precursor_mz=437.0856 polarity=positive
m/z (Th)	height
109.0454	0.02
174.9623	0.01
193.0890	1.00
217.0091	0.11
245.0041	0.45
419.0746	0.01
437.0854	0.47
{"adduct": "[M+H]+", "formula": "C19H18ClFN4O3S", "fragments": "245.0041 C10H10ClO3S+", "groups": "amide, sulfone, benzene ring, aryl fluoride, aryl chloride", "smiles": "n1(Cc2cccc(F)c2)cnc(NC(=O)CCCS(=O)(=O)c2ccc(Cl)cc2)n1", "instrument": "Bruker timsTOF Pro 2", "collision_energy": "20 eV", "ccs": "204.6"}
